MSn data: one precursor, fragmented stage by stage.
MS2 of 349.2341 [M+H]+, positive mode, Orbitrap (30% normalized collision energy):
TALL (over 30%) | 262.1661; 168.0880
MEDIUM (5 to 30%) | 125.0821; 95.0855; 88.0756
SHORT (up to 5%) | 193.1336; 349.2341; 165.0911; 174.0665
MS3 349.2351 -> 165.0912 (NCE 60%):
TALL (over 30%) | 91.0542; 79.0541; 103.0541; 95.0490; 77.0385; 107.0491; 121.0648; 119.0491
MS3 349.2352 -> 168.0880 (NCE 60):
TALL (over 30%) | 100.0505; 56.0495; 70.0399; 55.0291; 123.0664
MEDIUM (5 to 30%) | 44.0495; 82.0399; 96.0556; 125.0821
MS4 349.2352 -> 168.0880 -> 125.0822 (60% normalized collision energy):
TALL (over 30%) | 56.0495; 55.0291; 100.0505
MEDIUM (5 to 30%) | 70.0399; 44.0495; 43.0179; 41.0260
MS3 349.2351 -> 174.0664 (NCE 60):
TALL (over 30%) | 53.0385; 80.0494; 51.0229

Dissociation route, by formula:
C17H29N6O2+ -(C11H19NO)-> C6H10N5O+ -(CHNO)-> C5H9N4+
Identify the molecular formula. C17H28N6O2
Annotated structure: O=C(NCC1(N2CCOCC2)CCCCC1)N1CCn2cnnc2C1
